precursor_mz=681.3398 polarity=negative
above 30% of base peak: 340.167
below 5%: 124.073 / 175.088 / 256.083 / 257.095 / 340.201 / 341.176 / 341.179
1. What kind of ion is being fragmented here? [2M-H]-
2. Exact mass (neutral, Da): 341.1739
3. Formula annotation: C19H23N3O3
4. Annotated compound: 1-(cyclopropylmethyl)-N-(1-methyl-2-oxo-1,2,3,4-tetrahydroquinolin-6-yl)-5-oxopyrrolidine-3-carboxamide
5. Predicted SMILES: CN1C(=O)CCc2cc(NC(=O)C3CC(=O)N(CC4CC4)C3)ccc21
6. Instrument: Bruker timsTOF Pro 2
7. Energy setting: 20/40/60 eV combined
8. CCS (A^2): 266.7
